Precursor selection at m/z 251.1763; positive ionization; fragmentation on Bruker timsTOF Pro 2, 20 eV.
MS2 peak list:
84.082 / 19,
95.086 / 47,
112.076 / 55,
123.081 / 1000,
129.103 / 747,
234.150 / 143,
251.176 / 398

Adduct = [M+H]+
Neutral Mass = 250.1681
Formula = C14H22N2O2
Rdbe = 5
Smiles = NC(=O)C1CCCN(C(=O)C=C2CCCCC2)C1
